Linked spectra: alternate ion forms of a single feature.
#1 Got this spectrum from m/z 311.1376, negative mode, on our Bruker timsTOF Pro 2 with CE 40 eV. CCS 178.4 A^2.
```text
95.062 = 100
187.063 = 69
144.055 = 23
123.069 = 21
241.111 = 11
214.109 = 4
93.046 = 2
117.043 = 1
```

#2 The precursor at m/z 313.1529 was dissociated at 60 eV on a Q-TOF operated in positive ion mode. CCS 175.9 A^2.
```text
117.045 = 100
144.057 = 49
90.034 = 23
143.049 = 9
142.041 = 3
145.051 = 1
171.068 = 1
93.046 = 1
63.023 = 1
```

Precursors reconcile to 312.1449 from 311.1376 as [M-H]-, 312.1456 from 313.1529 as [M+H]+.
Formula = C14H16N8O
Fragments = from the [M-H]- precursor, 241.111 C13H13N4O-, 187.063 C9H7N4O-, 123.069 C5H7N4-, 95.062 C5H7N2-
Smiles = CCCC(NC(=O)c1cccc(-n2cccn2)n1)c1nnn[nH]1
Name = 6-(1H-pyrazol-1-yl)-N-[1-(1H-1,2,3,4-tetrazol-5-yl)butyl]pyridine-2-carboxamide
